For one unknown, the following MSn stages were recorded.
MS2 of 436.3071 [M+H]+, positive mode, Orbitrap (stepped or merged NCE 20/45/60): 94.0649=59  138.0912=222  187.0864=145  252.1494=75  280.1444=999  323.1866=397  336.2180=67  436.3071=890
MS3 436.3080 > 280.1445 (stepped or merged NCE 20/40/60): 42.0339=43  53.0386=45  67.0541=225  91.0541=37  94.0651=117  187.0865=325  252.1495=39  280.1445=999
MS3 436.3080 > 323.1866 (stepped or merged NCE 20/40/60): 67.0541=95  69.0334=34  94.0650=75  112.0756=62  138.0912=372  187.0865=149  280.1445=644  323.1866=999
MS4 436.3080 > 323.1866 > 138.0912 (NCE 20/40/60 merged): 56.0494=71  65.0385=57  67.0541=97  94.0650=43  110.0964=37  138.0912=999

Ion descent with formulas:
C26H38N5O+ -(C9H20N2)-> C17H18N3O+
C26H38N5O+ -(C7H15N)-> C19H23N4O+ -(C11H11N3)-> C8H12NO+
1. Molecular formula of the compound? C26H37N5O
2. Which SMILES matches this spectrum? Cc1ccc(-c2ccc(N3CCCC(C(=O)NCCN(C)C4CCCCC4)C3)nn2)cc1
